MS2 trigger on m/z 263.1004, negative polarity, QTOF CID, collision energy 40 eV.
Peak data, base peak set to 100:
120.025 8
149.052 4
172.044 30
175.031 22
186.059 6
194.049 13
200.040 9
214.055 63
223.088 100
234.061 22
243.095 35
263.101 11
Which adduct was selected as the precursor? [M-H]-
Molecule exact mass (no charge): 264.1074
Write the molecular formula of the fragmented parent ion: C14H13F2N2O-
Give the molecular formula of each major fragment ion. 243.095 C14H12FN2O-; 234.061 C12H8F2N2O-; 223.088 C14H11N2O-; 214.055 C12H7FN2O-; 172.044 C10H5FN2-
Assign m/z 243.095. C14H12FN2O-
What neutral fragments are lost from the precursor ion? FH (hydrogen fluoride) to 243.095
Top-ranked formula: C14H14F2N2O
Rings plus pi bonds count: 8
Structural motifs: benzene ring, pyrimidine
Give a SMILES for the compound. CCCc1cc(=O)[nH]c(-c2ccc(C(F)F)cc2)n1
